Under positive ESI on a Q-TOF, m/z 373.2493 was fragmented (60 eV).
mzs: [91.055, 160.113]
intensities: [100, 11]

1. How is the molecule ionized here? [M+H]+
2. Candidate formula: C22H32N2O3
3. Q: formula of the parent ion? C22H33N2O3+
4. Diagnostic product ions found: 91.055 = benzyl/tropylium
5. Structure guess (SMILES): O=C(NCC1CCC2(CCOCC2)C1O)C1CCCN1Cc1ccccc1
